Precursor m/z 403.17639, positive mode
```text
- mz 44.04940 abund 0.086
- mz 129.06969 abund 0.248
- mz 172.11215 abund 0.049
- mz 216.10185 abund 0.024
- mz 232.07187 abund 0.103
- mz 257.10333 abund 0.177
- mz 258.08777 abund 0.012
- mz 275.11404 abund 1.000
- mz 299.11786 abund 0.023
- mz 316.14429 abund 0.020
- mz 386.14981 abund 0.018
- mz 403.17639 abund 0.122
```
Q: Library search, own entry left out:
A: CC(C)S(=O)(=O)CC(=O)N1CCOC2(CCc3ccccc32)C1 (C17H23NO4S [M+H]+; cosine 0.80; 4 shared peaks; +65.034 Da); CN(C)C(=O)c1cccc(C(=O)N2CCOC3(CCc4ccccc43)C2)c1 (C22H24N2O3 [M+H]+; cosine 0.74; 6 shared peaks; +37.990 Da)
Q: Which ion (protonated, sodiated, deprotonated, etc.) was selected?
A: [M+H]+
Q: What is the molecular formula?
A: C23H22N4O3
Q: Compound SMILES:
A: c1cccc2c1C1(CC2)CN(C(=O)c2cc(C(N)=O)n(-c3ccccc3)n2)CCO1
Q: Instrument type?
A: Orbitrap ID-X
Q: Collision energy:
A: NCE 20%
